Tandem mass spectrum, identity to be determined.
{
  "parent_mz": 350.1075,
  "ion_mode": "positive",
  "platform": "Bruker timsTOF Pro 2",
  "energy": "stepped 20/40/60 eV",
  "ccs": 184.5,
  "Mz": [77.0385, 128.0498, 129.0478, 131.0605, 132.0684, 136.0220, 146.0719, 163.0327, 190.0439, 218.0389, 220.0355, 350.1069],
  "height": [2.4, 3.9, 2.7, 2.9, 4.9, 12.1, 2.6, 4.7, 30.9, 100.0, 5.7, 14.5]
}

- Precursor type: [M+H]+
- Exact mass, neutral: 349.0997
- The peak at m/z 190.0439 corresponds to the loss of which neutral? C9H8N2O
- Formula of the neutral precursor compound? C18H15N5OS
- Functional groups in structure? thioether, benzene ring
- Give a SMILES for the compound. Cc1ccc(-c2noc(CSc3nncn3-c3ccccc3)n2)cc1
- Give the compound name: 3-(4-methylphenyl)-5-{[(4-phenyl-4H-1,2,4-triazol-3-yl)sulfanyl]methyl}-1,2,4-oxadiazole
